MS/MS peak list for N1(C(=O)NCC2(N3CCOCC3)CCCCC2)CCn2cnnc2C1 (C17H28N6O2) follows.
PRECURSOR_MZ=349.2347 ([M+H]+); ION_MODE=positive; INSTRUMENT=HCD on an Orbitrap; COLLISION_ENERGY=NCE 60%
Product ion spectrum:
strong (>30%): 67.0542 95.0855 125.0822 168.0882
medium (5-30%): 56.0495 70.0400 82.0400 88.0757 100.0506 123.0666 169.0722 193.1337
